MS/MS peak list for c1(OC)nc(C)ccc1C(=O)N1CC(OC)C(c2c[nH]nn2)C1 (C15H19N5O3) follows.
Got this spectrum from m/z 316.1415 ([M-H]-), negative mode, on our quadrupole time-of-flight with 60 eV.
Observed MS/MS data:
<masses>78.0347 90.0351 91.0288 92.0510 94.0295 94.0411 95.0487 104.0380 105.0458 106.0536 107.0377 107.0485 108.0457 108.0561 123.0419 133.0403 133.0512 135.0673 159.0564 174.0423</masses>
<heights>14 18 27 62 17 92 22 41 100 33 30 13 41 18 41 27 26 27 12 16</heights>
